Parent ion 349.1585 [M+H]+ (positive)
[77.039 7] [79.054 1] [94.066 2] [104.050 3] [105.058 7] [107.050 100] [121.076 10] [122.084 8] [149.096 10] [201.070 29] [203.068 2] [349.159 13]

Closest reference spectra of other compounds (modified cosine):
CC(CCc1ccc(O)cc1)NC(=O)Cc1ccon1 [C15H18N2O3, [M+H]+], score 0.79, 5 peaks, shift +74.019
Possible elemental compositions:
C11H24N8OS2 (-0.6 ppm), C18H24N2O3S (+1.3 ppm), C15H25FN2O4S (-2.0 ppm), C17H29ClO3S (-3.9 ppm), C15H26Cl2N4O (+8.2 ppm); 68 CHNOPSFCl formulas within 10 ppm
Write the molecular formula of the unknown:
C18H24N2O3S
What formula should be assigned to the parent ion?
C18H25N2O3S+
Fragment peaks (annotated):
149.096 C10H13O+; 121.076 C7H9N2+; 107.050 C7H7O+
What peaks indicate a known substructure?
107.050 = hydroxybenzyl, 77.039 = phenyl
Structural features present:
phenol, aniline nitrogen, sulfonamide, benzene ring
Give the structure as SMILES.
Cc1ccc(NC(C)CCc2ccc(O)cc2)cc1NS(C)(=O)=O
MS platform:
Bruker timsTOF Pro 2
Energy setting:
20/40/60 eV combined
CCS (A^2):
180.8
